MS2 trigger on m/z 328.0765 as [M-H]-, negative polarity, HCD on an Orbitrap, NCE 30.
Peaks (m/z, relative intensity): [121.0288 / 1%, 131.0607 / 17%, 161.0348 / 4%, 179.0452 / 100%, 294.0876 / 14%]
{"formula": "C16H15N3O3S", "fragments": "179.0452 C8H7N2O3-; 161.0348 C8H5N2O2-", "smiles": "c12cc(C(=O)NNC(=S)Nc3cccc(C)c3)ccc1OCO2"}
